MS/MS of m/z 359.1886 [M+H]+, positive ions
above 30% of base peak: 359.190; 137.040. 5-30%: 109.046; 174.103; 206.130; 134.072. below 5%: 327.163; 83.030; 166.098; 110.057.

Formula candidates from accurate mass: C14H26F4N4S (-0.3 ppm), C19H23FN4O2 (+2.3 ppm), C11H28ClFN8S (-4.7 ppm), C24H23FN2 (-8.9 ppm), C21H26O5 (+9.2 ppm); 61 CHNOPSFCl formulas within 10 ppm
Determine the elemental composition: C19H23FN4O2
Write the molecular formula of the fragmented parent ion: C19H24FN4O2+
Q: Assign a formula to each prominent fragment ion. 327.163 C18H20FN4O+, 137.040 C8H6FO+, 134.072 C7H8N3+, 109.046 C7H6F+
Which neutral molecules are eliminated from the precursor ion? CH4O (methanol) to 327.163
Write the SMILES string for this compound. COC1CC(CNC(=O)c2cccc(F)c2C)N(c2cc(C)ncn2)C1
MS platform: Bruker timsTOF Pro 2
CE: 20/40/60 eV combined
Collision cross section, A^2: 186.4
